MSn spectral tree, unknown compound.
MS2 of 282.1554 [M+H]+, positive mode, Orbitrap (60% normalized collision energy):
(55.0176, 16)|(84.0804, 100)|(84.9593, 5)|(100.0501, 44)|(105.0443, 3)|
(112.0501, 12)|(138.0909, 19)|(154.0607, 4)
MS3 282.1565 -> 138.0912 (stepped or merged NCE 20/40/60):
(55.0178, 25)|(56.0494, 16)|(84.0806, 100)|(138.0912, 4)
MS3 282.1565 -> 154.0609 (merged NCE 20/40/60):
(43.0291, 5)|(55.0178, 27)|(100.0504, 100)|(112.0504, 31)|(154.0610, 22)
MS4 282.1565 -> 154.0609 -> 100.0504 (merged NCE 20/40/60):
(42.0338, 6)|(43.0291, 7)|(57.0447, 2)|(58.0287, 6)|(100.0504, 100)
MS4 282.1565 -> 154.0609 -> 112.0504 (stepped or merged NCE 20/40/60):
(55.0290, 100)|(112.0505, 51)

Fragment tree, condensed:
C12H20N5O3+ -(C4H8N4O2)-> C8H12NO+
C12H20N5O3+ -(C6H12N2O)-> C6H8N3O2+ -(C3H2O)-> C3H6N3O+
C12H20N5O3+ -(C6H12N2O)-> C6H8N3O2+ -(C2H2O)-> C4H6N3O+
formula	C12H19N5O3
smiles	Cn1cnn(CCC(=O)N2CCCCC2C(N)=O)c1=O
